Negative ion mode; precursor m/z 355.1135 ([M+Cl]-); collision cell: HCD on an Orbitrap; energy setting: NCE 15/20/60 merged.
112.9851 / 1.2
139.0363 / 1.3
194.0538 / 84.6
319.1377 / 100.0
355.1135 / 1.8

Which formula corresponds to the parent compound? C16H18F2N4O. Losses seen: ClH (hydrogen chloride) to 319.1377. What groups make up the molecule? amide, secondary amine, benzene ring, pyrrolidine, pyrazole, aryl fluoride. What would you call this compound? N-[5-(3,5-difluorophenyl)-1H-pyrazol-3-yl]-3-(pyrrolidin-3-yl)propanamide. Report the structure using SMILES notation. O=C(CCC1CCNC1)Nc1cc(-c2cc(F)cc(F)c2)[nH]n1.
